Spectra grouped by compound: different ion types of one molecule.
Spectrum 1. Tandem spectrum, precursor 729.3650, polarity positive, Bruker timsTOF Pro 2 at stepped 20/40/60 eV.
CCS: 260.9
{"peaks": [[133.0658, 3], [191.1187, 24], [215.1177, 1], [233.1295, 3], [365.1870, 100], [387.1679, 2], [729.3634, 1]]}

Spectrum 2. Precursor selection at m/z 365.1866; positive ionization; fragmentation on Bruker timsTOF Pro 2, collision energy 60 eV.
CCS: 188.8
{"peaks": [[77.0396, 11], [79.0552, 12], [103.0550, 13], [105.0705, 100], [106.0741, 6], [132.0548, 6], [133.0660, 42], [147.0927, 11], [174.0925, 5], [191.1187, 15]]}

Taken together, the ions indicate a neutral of 364.1789 from 729.3650 as [2M+H]+; 364.1793 from 365.1866 as [M+H]+.
Q: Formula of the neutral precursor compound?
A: C22H24N2O3
Q: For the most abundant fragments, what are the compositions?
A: from the [M+H]+ precursor, 191.1187 C11H15N2O+; 133.0660 C9H9O+; 105.0705 C8H9+; 103.0550 C8H7+; 79.0552 C6H7+
Q: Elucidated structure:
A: O=C(CC1CCOc2ccccc21)Nc1cccc(N2CCCCC2=O)c1
